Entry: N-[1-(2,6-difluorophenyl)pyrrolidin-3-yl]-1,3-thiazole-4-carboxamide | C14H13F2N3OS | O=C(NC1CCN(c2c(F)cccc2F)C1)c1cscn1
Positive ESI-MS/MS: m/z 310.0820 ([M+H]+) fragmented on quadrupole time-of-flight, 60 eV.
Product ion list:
83.991;14.8 [C3H2NS+],95.030;20.0,111.986;48.9 [C4H2NOS+],113.020;17.5 [C6H3F2+],120.025;47.4,140.032;100.0 [C7H4F2N+],142.047;29.9 [C7H6F2N+],148.031;18.6
Ion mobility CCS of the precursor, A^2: 162.6
